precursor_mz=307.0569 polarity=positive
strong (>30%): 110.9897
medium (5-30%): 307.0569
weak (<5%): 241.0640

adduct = [M+H]+
formula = C14H14N2O2S2
precursor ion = C14H15N2O2S2+
smiles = O=C(c1cccs1)N1CCN(C(=O)c2cccs2)CC1
instrument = Orbitrap ID-X
collision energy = stepped or merged NCE 20/30/60
